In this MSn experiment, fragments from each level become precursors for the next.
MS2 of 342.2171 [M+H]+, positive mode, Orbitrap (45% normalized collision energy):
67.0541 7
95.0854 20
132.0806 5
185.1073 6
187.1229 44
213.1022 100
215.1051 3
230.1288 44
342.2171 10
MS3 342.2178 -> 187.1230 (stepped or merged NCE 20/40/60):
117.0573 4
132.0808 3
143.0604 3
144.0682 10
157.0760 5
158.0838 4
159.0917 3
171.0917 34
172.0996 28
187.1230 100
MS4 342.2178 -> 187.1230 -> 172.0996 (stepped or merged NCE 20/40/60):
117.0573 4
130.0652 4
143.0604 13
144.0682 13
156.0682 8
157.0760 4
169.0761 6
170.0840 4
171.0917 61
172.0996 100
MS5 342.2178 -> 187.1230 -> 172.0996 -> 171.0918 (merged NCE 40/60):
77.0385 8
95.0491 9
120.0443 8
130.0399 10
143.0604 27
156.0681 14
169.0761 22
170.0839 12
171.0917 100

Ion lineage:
C20H28N3O2+ -(C8H13NO2)-> C12H15N2+ -(CH3)-> C11H12N2+ -(H)-> C11H11N2+
1. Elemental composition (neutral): C20H27N3O2
2. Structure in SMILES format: CCc1nc2ccc(C(=O)NC3CCC(CO)CC3)cc2nc1CC
